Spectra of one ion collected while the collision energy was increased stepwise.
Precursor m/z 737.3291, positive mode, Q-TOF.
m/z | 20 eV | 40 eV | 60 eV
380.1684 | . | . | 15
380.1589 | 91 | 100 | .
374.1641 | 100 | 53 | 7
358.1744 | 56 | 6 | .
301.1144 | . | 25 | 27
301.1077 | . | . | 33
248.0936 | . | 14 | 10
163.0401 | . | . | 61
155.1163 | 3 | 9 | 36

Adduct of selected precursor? [2M+Na]+. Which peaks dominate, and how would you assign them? 380.1589 C19H23N3NaO4+; 163.0401 C9H7O3+. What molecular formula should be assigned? C19H23N3O4. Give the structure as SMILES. Cc1nn(C)c(C)c1C1OCCC1NC(=O)c1cccc2c1OCCO2. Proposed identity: N-[(2R,3S)-2-(1,3,5-trimethyl-1H-pyrazol-4-yl)oxolan-3-yl]-2,3-dihydro-1,4-benzodioxine-5-carboxamide.
